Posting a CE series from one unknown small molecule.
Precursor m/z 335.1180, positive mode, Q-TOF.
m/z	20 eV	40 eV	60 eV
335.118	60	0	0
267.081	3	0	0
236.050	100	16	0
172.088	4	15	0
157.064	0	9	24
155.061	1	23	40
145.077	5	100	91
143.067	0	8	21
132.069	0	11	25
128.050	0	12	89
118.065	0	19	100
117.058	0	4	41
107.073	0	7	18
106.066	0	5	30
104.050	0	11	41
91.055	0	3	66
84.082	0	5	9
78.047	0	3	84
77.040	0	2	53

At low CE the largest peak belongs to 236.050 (C10H10N3O2S+); by high CE, 118.065 (C8H8N+) is largest.
Question: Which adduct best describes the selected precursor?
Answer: [M+H]+
Question: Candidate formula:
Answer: C15H18N4O3S
Question: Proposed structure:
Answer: O=C1CCCCN1Cc1cccc(NS(=O)(=O)c2cn[nH]c2)c1
